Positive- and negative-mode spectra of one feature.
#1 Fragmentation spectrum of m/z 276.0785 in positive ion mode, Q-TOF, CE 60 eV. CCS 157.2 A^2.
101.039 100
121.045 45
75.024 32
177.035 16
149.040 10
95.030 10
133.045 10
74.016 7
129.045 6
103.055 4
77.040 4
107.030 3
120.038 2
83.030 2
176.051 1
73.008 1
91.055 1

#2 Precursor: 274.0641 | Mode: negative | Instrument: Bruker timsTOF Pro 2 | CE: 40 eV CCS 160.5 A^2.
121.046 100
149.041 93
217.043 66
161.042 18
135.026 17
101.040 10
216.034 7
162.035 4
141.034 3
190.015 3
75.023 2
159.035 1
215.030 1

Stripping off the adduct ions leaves 275.0712 from 276.0785 as [M+H]+; 275.0714 from 274.0641 as [M-H]-.
formula: C13H10FN3O3
fragments: from the [M-H]- precursor, 161.042 C10H6FO-; 149.041 C9H6FO-; 135.026 C8H4FO-; 121.046 C8H6F-; 101.040 C8H5-
smiles: Cc1nonc1NC(=O)c1oc2ccc(F)cc2c1C
